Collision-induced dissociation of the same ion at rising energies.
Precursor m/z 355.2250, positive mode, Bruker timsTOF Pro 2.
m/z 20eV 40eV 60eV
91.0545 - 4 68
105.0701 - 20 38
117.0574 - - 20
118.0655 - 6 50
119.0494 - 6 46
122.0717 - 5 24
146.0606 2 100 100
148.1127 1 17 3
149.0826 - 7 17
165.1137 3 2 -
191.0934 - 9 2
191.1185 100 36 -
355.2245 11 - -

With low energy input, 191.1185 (C11H15N2O+) is the prominent product ion; with high energy input, 146.0606 (C9H8NO+) is.
Which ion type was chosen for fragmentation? [M+H]+. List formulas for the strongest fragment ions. 191.1185 C11H15N2O+; 149.0826 C7H9N4+; 148.1127 C10H14N+; 146.0606 C9H8NO+; 122.0717 C6H8N3+; 119.0494 C8H7O+; 118.0655 C8H8N+; 117.0574 C8H7N+. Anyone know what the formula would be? C19H26N6O. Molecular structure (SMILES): CN(C)Cc1ccccc1CNC(=O)N1CCN(c2ncccn2)CC1.
